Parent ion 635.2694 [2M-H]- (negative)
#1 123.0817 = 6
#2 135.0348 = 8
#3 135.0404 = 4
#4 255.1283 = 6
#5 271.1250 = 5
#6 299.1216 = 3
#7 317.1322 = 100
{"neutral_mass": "318.1380", "formula": "C17H19FN2O3", "smiles": "N#Cc1c(F)cccc1N1CCC(C2CCC(C(=O)O)O2)CC1", "instrument": "Bruker timsTOF Pro 2", "collision_energy": "60 eV", "ccs": "245.4"}
